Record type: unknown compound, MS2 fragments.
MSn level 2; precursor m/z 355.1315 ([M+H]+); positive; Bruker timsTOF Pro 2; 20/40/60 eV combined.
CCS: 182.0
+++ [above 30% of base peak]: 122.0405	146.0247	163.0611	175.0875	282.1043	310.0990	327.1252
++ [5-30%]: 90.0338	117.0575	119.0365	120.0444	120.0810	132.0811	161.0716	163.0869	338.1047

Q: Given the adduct [M+H]+, what is the neutral mass? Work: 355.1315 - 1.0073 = 354.1242 Da.
Elemental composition C17H15FN6O2 (+0.5 ppm, RDBE 13), picked from 90 formulas within 10 ppm.
Working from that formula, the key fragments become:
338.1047 C17H13FN5O2+, loss of ammonia (H3N)
163.0869 C9H11N2O+, loss of C8H5FN4O
146.0247 C8H4NO2+, loss of C9H12FN5
132.0811 C9H10N+, loss of C8H6FN5O2
120.0810 C8H10N+, loss of C9H6FN5O2
120.0444 C7H6NO+, loss of C10H10FN5O
90.0338 C6H4N+, loss of C11H12FN5O2
Cleaved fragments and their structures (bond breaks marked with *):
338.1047 *C(=O)c1ccc(NC(=O)C(C)n2nnc(-c3ccc(F)cc3)n2)cc1
146.0247 *C(=O)Nc1ccc(C(*)=O)cc1
120.0444 *c1ccc(C(N)=O)cc1
90.0338 *Nc1ccc(*)cc1
Formula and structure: C17H15FN6O2; CC(C(=O)Nc1ccc(C(N)=O)cc1)n1nnc(-c2ccc(F)cc2)n1
